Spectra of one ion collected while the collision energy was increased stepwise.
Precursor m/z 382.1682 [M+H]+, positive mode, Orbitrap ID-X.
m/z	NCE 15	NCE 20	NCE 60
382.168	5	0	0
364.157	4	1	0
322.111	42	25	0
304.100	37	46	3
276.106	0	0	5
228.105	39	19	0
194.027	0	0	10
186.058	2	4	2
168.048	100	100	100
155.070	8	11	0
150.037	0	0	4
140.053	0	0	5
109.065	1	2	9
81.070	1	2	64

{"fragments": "322.111 C16H20NO4S+; 304.100 C16H18NO3S+; 228.105 C11H18NO2S+; 168.048 C8H10NOS+; 155.070 C8H11O3+; 81.070 C6H9+", "formula": "C19H27NO5S", "smiles": "CCc1c(C)sc(NC(=O)C2CCCCC2C(=O)O)c1C(=O)OC(C)C", "name": "2-({[4-ethyl-3-(isopropoxycarbonyl)-5-methyl-2-thienyl]amino}carbonyl)cyclohexanecarboxylic acid"}
